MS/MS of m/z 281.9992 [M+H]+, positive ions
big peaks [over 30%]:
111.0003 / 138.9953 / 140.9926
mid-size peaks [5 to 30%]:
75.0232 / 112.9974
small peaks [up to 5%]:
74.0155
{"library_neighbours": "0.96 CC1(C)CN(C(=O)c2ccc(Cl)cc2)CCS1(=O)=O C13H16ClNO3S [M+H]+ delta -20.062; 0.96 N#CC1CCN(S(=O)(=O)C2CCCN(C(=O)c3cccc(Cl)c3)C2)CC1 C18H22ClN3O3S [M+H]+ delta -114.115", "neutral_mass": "280.9913", "candidate_formulas": "C13H3F4NS (-1.1 ppm), C9H9ClFNO4S (-2.0 ppm), C12H8ClNO3S (+2.1 ppm), C6H3F3N5O3P (-2.3 ppm); 46 CHNOPSFCl formulas within 10 ppm", "formula": "C12H8ClNO3S", "precursor_ion": "C12H9ClNO3S+", "fragments": "138.9953 C7H4ClO+, 111.0003 C6H4Cl+, 75.0232 C6H3+, 74.0155 C6H2+", "smiles": "O=C(O)c1csc(NC(=O)c2ccc(Cl)cc2)c1", "instrument": "Bruker timsTOF Pro 2", "collision_energy": "40 eV", "ccs": "163.4"}
